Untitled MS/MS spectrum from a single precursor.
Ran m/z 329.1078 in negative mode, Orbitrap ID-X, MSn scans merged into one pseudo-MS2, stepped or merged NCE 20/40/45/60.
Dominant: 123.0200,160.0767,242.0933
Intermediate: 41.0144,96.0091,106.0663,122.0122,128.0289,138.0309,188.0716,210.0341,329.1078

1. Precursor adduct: [M-H]-
2. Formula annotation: C16H18N4O2S
3. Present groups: amide, lactam, benzene ring
4. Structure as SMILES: CCc1nnc(NC(=O)C2CC(=O)N(c3cccc(C)c3)C2)s1
